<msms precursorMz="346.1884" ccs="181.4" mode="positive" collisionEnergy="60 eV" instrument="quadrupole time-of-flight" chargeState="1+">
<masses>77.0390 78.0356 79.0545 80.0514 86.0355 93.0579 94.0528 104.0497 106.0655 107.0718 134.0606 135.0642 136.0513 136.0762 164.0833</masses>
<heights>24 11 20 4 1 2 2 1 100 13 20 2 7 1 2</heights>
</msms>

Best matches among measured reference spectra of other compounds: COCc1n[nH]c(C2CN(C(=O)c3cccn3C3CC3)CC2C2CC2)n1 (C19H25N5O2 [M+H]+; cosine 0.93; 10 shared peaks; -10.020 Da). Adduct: [M+H]+. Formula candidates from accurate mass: C9H25ClFN9O2 (+2.2 ppm), C17H23N5O3 (+3.0 ppm), C14H25ClFN7 (-9.5 ppm); 36 CHNOPSFCl formulas within 10 ppm. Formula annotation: C17H23N5O3. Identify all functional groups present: amide, methoxy, pyridine, pyrrolidine. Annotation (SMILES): CCc1cncc(C(=O)N2CC(OC)CC2c2n[nH]c(=O)n2CC)c1.
